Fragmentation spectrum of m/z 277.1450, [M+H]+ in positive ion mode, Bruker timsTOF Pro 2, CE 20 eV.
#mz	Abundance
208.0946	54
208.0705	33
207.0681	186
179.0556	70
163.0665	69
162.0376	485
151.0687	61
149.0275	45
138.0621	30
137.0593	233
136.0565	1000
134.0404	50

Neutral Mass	276.1386
Formula	C14H17FN4O
Fragments	207.0681 C9H8FN4O+
Smiles	CCC(C)(C)NC(=O)c1cn(-c2ccc(F)cc2)nn1
Name	1-(4-fluorophenyl)-N-(2-methylbutan-2-yl)-1H-1,2,3-triazole-4-carboxamide
